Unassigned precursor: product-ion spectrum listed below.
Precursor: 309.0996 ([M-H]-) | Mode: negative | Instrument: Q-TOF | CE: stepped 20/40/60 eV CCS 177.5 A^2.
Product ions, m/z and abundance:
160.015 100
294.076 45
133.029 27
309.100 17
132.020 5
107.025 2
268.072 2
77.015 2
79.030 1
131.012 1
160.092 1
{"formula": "C16H14N4O3", "name": "N-{3-methyl-[1,2]oxazolo[5,4-b]pyridin-5-yl}-2-(phenylformamido)acetamide", "smiles": "Cc1noc2ncc(NC(=O)CNC(=O)c3ccccc3)cc12"}
